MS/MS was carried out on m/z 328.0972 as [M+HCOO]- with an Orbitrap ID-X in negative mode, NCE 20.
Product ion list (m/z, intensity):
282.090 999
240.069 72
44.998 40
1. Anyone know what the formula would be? C12H17N3O3S
2. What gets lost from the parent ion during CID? CH2O2 (formic acid from the adduct) to 282.090
3. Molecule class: Lipids and lipid-like molecules > Prenol lipids > Monoterpenoids
4. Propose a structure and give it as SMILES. CC(C)c1ccc(C(=O)N=C(N)N)cc1S(C)(=O)=O
